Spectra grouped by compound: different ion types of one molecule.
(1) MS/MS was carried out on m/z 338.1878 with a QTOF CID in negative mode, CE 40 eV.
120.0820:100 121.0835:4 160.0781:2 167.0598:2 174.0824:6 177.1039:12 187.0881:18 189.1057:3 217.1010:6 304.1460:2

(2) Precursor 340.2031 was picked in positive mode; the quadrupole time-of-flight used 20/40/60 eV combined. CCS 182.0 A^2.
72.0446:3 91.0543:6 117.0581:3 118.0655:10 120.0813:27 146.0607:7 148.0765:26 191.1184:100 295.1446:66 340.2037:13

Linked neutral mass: 339.1951 from 338.1878 as [M-H]-, 339.1958 from 340.2031 as [M+H]+
formula: C20H25N3O2
fragments: from the [M+H]+ precursor, 295.1446 C18H19N2O2+; 191.1184 C11H15N2O+; 148.0765 C9H10NO+; 120.0813 C8H10N+; 118.0655 C8H8N+
smiles: CCc1ccccc1NC(=O)CNc1cc(C(=O)N(C)C)ccc1C
